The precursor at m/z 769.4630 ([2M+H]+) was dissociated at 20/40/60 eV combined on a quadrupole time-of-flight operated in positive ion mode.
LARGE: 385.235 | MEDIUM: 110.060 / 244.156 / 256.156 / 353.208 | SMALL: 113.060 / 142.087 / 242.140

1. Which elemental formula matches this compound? C20H28N6O2
2. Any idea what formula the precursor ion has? C40H57N12O4+
3. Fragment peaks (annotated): 385.235 C20H29N6O2+, 353.208 C19H25N6O+, 256.156 C14H18N5+, 244.156 C13H18N5+, 110.060 C6H8NO+
4. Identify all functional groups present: amide; methoxy; secondary amine; piperidine; pyrrolidine; pyrazole; pyrimidine
5. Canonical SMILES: O(C)CC1(C(=O)N2CCC(c3nccc(-c4cnn(C)c4)n3)CC2)CCNC1
